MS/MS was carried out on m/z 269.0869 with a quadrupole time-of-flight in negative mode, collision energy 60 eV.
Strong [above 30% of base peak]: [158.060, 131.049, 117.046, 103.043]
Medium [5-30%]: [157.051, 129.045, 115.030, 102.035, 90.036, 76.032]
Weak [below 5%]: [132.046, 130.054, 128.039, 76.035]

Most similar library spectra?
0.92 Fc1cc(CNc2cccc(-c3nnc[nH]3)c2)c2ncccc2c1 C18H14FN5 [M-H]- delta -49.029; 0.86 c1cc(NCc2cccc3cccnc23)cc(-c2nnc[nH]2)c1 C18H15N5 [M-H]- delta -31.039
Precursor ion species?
[M-H]-
Monoisotopic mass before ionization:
270.0939
Formula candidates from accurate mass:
C14H14N4S (+1.0 ppm), C11H21ClFO2P (-3.7 ppm), C13H18O4S (+5.9 ppm), C11H20F2OS2 (+6.7 ppm); 28 CHNOPSFCl formulas within 10 ppm
What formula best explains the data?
C14H14N4S
What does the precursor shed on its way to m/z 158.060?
C6H7S
Candidate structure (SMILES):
Cc1ccc(CNc2cccc(-c3nnc[nH]3)c2)s1
